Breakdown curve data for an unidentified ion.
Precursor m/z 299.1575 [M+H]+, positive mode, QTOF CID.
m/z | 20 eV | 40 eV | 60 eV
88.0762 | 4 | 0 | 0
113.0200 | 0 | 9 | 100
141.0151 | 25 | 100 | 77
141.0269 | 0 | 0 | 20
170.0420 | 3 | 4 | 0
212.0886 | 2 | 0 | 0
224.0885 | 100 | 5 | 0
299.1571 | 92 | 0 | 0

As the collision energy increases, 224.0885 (C12H12F2NO+) gives way to 113.0200 (C6H3F2+) as the dominant ion.
Formula: C15H20F2N2O2
Smiles: NCCCOC1CCN(C(=O)c2ccc(F)c(F)c2)CC1
